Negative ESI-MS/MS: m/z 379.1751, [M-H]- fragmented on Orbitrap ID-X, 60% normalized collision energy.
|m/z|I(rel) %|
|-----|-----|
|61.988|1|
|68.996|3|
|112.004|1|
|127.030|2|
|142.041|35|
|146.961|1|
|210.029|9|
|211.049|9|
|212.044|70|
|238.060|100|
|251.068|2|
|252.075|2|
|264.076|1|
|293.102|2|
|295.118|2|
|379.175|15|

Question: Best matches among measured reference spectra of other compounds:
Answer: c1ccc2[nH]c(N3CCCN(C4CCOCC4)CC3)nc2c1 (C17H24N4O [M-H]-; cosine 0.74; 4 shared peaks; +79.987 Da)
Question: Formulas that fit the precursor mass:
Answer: C19H23F3N4O (-0.1 ppm), C17H28F3N2O2P (-4.4 ppm), C9H24F4N10S (-4.9 ppm); 36 CHNOPSFCl formulas within 5 ppm
Question: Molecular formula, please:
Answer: C19H23F3N4O
Question: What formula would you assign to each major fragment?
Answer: 238.060 C11H7F3N3-, 212.044 C9H5F3N3-, 142.041 C8H4N3-
Question: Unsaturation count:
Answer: 9
Question: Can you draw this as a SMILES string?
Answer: FC(F)(F)c1nc(NC2CCN(CC3CCCO3)CC2)c2ccccc2n1
